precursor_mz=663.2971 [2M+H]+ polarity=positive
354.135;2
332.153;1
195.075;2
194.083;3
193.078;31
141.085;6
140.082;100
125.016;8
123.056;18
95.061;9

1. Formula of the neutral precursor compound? C18H22ClN3O
2. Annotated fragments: 193.078 C12H14Cl+; 140.082 C6H10N3O+; 125.016 C7H6Cl+; 123.056 C6H7N2O+; 95.061 C5H7N2+
3. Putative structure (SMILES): Cc1cc(CC(=O)NC2(c3ccc(Cl)cc3)CCCCC2)n[nH]1
4. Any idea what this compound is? N-[1-(4-chlorophenyl)cyclohexyl]-2-(5-methyl-1H-pyrazol-3-yl)acetamide
5. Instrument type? Bruker timsTOF Pro 2
6. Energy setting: 40 eV
7. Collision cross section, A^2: 247.8
